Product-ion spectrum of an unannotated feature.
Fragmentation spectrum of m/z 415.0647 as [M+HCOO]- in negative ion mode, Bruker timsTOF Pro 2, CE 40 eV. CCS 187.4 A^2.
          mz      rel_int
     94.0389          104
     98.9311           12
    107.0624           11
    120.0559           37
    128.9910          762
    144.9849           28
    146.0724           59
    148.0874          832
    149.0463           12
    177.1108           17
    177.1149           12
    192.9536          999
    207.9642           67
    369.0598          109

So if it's [M+HCOO]-, the molecule itself is 415.0647 - 44.9982 = 370.0665 Da.
Of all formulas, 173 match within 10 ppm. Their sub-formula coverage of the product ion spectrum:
C15H16ClFN4O2S -0.4 ppm, 100%
C16H14N6OS2 -1.5 ppm, 100%
C10H13F3N6O4S -1.7 ppm, 100%
Both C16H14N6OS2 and C15H16ClFN4O2S rationalize the MS/MS pattern to the same extent, and the correct formula is C15H16ClFN4O2S (-0.4 ppm, RDBE 9).
Diagnostic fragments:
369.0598 C15H15ClFN4O2S-, loss of formic acid from the adduct (CH2O2)
207.9642 C6H4ClFNO2S-, loss of C10H13N3O2
192.9536 C6H3ClFO2S-, loss of C10H14N4O2
148.0874 C8H10N3-, loss of C8H7ClFNO4S
146.0724 C8H8N3-, loss of C8H9ClFNO4S
128.9910 C6H3ClF-, loss of C10H14N4O4S
120.0559 C6H6N3-, loss of C10H11ClFNO4S
Q: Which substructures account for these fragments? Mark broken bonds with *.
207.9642 *N(*)S(=O)(=O)c1ccc(F)cc1Cl
192.9536 *S(=O)(=O)c1ccc(F)cc1Cl
128.9910 *c1ccc(F)cc1Cl
The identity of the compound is c1(F)ccc(S(=O)(=O)N2CCC(Nc3cccnn3)CC2)c(Cl)c1, formula C15H16ClFN4O2S.
